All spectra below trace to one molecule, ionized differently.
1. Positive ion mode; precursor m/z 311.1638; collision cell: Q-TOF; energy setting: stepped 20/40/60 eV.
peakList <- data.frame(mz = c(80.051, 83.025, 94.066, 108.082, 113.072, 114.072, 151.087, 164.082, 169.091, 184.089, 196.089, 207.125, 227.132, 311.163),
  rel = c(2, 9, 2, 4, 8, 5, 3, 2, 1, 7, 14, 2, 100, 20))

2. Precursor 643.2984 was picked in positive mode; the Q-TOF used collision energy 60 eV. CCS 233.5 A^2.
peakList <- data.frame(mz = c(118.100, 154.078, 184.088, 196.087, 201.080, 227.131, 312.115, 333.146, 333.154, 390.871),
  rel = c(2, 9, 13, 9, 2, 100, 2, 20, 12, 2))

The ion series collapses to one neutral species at 310.1565 from 311.1638 as [M+H]+, 310.1546 from 643.2984 as [2M+Na]+.
FORMULA	C13H19FN6O2
FRAGMENTS	from the [M+H]+ precursor, 227.132 C10H16FN4O+, 196.089 C9H11FN3O+, 184.089 C8H11FN3O+, 114.072 C6H9FN+
SMILES	Cc1noc(CN(C)CC2CC(F)CN2c2nnc(C)o2)n1
